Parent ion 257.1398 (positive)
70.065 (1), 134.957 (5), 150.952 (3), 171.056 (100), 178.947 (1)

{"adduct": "[M+H]+", "neutral_mass": "256.1324", "formula": "C14H16N4O", "smiles": "NC1CCN(C(=O)c2ccc(-c3cn[nH]c3)cc2)C1", "instrument": "Orbitrap ID-X", "collision_energy": "NCE 30%"}
